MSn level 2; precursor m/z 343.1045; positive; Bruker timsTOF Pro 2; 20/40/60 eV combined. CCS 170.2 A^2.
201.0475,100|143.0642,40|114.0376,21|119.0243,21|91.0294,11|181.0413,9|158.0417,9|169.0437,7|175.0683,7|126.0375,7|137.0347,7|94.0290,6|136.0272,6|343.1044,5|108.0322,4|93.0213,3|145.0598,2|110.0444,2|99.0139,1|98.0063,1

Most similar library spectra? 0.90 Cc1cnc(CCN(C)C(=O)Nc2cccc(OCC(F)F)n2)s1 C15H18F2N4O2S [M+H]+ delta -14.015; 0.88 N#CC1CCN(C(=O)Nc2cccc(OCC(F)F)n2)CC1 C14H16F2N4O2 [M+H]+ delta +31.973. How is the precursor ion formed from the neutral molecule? [M+H]+. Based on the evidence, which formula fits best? C14H16F2N4O2S. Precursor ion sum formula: C14H17F2N4O2S+. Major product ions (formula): 201.0475 C8H7F2N2O2+, 143.0642 C6H11N2S+, 114.0376 C5H8NS+. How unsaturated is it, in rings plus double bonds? 8. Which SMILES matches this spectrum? CC(CNC(=O)Nc1cccc(OCC(F)F)n1)c1nccs1.
